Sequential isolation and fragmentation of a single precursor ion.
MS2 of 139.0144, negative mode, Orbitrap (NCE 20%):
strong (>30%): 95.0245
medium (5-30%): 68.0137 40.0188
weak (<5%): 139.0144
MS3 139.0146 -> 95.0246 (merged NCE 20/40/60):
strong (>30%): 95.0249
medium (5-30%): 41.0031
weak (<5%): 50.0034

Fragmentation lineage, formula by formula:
C5H3N2O3- -(CO2)-> C4H3N2O-
{"adduct": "[M-H]-", "formula": "C5H4N2O3", "smiles": "O=C(O)c1n[nH]ccc1=O"}
